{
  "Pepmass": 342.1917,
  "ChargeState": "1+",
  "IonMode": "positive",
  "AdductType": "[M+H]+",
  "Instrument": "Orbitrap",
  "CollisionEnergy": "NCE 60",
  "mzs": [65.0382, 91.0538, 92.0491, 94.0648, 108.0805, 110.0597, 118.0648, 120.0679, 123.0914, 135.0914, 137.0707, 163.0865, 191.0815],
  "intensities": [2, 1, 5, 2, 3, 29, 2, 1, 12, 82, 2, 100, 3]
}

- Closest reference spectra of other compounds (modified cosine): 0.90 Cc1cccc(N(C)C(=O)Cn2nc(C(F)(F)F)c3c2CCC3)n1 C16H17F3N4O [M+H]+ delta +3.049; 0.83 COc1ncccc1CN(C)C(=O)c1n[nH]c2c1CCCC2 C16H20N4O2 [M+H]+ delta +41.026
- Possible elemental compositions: C15H27ClF3N3 (-0.4 ppm), C18H23N5O2 (-2.2 ppm), C15H32FNO2S2 (-4.2 ppm), C11H28N5O5P (+4.7 ppm), C16H22F3N5 (+5.0 ppm); 17 CHNOPSFCl formulas within 5 ppm
- Anyone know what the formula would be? C18H23N5O2
- Tentative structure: n1(C(C)C(=O)NCc2cccnc2N(C)C)nc2c(cc1=O)CCC2
